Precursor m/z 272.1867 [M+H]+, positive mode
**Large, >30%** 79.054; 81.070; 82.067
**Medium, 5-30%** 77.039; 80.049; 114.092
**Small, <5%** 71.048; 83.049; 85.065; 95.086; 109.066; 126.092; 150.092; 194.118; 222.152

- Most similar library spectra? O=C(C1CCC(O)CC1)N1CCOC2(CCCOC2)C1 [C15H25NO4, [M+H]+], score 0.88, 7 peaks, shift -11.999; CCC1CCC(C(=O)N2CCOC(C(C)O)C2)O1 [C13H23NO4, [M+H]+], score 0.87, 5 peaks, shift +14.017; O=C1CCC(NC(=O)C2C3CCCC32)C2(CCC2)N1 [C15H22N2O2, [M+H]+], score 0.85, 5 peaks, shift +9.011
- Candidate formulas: C14H25NO4 (+3.9 ppm), C14H26ClN3 (-7.8 ppm), C9H23F2N5O2 (-9.4 ppm); 7 CHNOPSFCl formulas within 10 ppm
- Provide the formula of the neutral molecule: C14H25NO4
- Count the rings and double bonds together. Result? 3
- Compound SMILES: COCC1CC(OC)CN1C(=O)C1CCC(O)CC1
- Instrument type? Bruker timsTOF Pro 2
- CE: 60 eV
